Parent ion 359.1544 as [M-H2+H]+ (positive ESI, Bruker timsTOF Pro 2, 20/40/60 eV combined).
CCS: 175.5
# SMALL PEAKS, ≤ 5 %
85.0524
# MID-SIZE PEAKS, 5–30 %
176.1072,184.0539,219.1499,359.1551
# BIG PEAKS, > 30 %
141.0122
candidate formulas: C9H26FN8O2PS (+1.8 ppm), C18H24N4O2S (+2.2 ppm), C19H25N2O3P (+6.9 ppm); 73 CHNOPSFCl formulas within 10 ppm
formula: C18H24N4O2S
smiles: Cc1cnc(NC(=O)N(C)CC2(O)CCN(Cc3ccccc3)C2)s1
